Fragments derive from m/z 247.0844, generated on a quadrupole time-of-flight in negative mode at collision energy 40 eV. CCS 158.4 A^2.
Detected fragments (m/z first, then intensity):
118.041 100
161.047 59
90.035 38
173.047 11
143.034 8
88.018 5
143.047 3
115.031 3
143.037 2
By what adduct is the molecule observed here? [M-H]-
Annotated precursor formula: C11H11N4O3-
Anyone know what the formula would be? C11H12N4O3
What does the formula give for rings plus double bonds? 8
Molecular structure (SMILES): c1(C(=O)NCC(C)C(=O)O)ccc2[nH]nnc2c1
Q: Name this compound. 3-[(1H-1,2,3-benzotriazol-5-yl)formamido]-2-methylpropanoic acid
